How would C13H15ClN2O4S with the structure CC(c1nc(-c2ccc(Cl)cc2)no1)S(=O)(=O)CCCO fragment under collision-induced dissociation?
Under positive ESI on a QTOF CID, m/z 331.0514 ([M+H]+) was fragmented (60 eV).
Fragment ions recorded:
m/z         abundance %
=======================
74.0147     11
75.0226     26
90.0339     10
98.9995     6
110.9997    100
118.9780    6
125.0033    43
152.0131    74
153.0225    26
154.0161    7
CCS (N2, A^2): 172.7
